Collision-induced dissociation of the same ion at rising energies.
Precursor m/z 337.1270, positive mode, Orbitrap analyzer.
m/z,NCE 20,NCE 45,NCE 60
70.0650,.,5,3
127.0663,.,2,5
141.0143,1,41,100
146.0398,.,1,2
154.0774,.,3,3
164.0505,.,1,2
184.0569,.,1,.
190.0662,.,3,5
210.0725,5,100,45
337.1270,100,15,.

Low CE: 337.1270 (C16H16F3N4O+) most intense. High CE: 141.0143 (C7H3F2O+) most intense.
1. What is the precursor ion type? [M+H]+
2. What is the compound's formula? C16H15F3N4O
3. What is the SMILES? Cc1ncnc(N2CCN(C(=O)c3c(F)cccc3F)CC2)c1F
